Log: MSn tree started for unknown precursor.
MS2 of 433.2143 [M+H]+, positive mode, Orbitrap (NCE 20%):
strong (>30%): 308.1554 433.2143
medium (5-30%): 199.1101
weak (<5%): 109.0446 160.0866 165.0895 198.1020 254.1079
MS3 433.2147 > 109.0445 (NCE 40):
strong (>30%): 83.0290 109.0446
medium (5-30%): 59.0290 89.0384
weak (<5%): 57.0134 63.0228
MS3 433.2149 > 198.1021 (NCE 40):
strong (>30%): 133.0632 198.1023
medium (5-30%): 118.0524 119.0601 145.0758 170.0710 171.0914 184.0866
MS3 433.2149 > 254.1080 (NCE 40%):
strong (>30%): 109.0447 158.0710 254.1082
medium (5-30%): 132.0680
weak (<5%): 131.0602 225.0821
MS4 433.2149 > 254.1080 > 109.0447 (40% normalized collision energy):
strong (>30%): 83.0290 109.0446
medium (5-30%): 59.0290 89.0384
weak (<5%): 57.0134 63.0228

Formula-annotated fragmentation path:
C24H26FN6O+ -(C17H20N6O)-> C7H6F+
C24H26FN6O+ -(C12H14FN3O)-> C12H12N3+
C24H26FN6O+ -(C9H13N3O)-> C15H13FN3+ -(C8H7N3)-> C7H6F+
{"formula": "C24H25FN6O", "class": "Benzimidazoles", "smiles": "CN(c1nccc(=O)[nH]1)C1CCN(c2nc3ccccc3n2Cc2ccc(F)cc2)CC1", "name": "Mizolastine"}
